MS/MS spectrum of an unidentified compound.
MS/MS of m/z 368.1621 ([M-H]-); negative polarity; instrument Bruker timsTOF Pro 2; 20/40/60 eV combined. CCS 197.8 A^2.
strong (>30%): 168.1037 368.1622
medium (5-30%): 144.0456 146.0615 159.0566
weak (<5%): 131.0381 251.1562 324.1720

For [M-H]- the neutral molecule weighs 368.1621 + 1.0073 = 369.1694.
Against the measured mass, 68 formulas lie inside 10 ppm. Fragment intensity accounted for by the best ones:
C13H23N9O2S -0.4 ppm, 98%
C20H23N3O4 +1.4 ppm, 100%
C17H24FN3O5 -1.7 ppm, 98%
C14H24N7O3P +4.2 ppm, 100%
C13H20FN9O3 +5.6 ppm, 100%
Equal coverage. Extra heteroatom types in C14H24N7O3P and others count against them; C20H23N3O4 stands (+1.4 ppm, RDBE 11).
Fragment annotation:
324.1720 C19H22N3O2-, loss of carbon dioxide (CO2)
168.1037 C9H14NO2-, loss of C11H8N2O2
159.0566 C9H7N2O-, loss of C11H15NO3
144.0456 C9H6NO-, loss of C11H16N2O3
The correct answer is 1-[2-(4-methyl-1-oxo-1,2-dihydrophthalazin-2-yl)acetyl]-octahydro-1H-indole-2-carboxylic acid, C20H23N3O4, SMILES n1(CC(=O)N2C(C(=O)O)CC3CCCCC32)nc(C)c2ccccc2c1=O.
